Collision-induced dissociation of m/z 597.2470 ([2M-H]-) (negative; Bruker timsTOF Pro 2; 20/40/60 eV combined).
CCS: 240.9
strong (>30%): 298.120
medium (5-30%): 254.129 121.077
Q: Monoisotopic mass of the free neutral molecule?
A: 299.1270
Q: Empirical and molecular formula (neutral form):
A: C16H17N3O3
Q: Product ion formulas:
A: 298.120 C16H16N3O3-, 254.129 C15H16N3O-, 121.077 C7H9N2-
Q: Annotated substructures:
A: carboxylic acid, amide, benzene ring, pyrazole
Q: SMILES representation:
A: Cc1ccc(NC(=O)c2cnn3c2CCCC3)cc1C(=O)O
